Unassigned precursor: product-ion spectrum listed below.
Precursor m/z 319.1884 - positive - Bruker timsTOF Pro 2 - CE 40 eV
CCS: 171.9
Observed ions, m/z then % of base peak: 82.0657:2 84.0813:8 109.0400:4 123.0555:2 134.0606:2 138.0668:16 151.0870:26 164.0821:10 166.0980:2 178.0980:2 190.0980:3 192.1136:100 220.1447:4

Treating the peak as [M+H]+ leaves a neutral of 319.1884 - 1.0073 = 318.1811 Da.
Accurate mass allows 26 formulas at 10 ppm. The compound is C15H22N6O2 (+2.2 ppm, 8 rings plus double bonds).
The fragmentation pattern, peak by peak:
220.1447 C12H18N3O+, loss of C3H5N3O
192.1136 C10H14N3O+, loss of C5H9N3O
164.0821 C8H10N3O+, loss of C7H13N3O
151.0870 C8H11N2O+, loss of C7H12N4O
138.0668 C6H8N3O+, loss of C9H15N3O
109.0400 C5H5N2O+, loss of C10H18N4O
84.0813 C5H10N+, loss of C10H13N5O2; tetrahydropyridinium (piperidine type)
Fragment-to-structure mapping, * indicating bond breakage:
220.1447 *C1CCCN(c2cc(OCC)nc(C)n2)C1
109.0400 *Oc1cc(*)nc(C)n1
84.0813 *C1CCCN(*)C1
Assigned: {1-[1-(6-ethoxy-2-methylpyrimidin-4-yl)piperidin-3-yl]-1H-1,2,3-triazol-4-yl}methanol / C15H22N6O2 / CCOc1cc(N2CCCC(n3cc(CO)nn3)C2)nc(C)n1
